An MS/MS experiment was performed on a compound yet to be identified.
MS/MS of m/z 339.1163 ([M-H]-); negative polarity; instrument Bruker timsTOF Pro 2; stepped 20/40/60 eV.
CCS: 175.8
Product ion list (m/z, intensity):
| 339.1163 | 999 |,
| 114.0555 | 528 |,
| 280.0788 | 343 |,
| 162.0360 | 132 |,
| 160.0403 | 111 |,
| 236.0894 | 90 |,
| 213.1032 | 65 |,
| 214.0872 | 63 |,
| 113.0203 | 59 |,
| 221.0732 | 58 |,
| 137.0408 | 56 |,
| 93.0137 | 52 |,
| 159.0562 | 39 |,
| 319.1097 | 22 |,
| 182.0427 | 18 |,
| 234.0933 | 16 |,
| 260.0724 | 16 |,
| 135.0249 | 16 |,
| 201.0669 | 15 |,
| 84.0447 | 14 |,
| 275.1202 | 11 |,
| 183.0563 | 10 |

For [M-H]- the neutral molecule weighs 339.1163 + 1.0073 = 340.1236.
Got 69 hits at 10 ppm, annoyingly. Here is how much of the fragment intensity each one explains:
C16H18F2N2O4 +0.3 ppm, 97%
C10H19F2N6O3P +3.4 ppm, 91%
C19H17FN2O3 +3.7 ppm, 93%
Fragment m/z 113.0203 (C6H3F2-) is derivable from C16H18F2N2O4 only; C19H17FN2O3 lacks the atoms for it.
Taking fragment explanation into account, C16H18F2N2O4 ranks highest (+0.3 ppm; RDBE 8).
Reading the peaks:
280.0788 C14H12F2NO3-, loss of C2H5NO
236.0894 C13H12F2NO-, loss of C3H5NO3
221.0732 C11H10FN2O2-, loss of C5H7FO2
162.0360 C9H5FNO-, loss of C7H12FNO3
114.0555 C5H8NO2-, loss of C11H9F2NO2
113.0203 C6H3F2-, loss of C10H14N2O4
93.0137 C6H2F-, loss of C10H15FN2O4
Structure: CC(=O)NC(CC(=O)N1CCC(C(=O)O)C1)c1c(F)cccc1F (C16H18F2N2O4).
